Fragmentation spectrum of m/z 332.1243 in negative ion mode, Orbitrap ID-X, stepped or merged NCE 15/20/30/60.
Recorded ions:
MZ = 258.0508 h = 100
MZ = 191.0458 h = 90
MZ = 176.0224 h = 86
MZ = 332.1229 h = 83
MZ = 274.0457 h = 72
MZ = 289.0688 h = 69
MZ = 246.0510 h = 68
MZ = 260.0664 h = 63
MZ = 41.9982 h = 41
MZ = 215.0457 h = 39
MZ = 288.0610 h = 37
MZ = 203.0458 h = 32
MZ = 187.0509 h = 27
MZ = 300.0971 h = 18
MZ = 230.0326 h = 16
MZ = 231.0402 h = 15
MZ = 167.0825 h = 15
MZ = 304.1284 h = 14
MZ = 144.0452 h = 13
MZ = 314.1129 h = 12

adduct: [M-H]-
formula: C16H19N3O5
fragments: 289.0688 C13H11N3O5-; 274.0457 C12H8N3O5-; 260.0664 C12H10N3O4-; 258.0508 C12H8N3O4-; 246.0510 C11H8N3O4-; 191.0458 C9H7N2O3-; 176.0224 C8H4N2O3-; 41.9982 CNO-
class: Organoheterocyclic compounds > Diazines > Pyrimidines and pyrimidine derivatives
smiles: COC1=Cc2c(nc3n(c2=O)C(C)C(=O)NC3(O)C(C)C)OC=C1
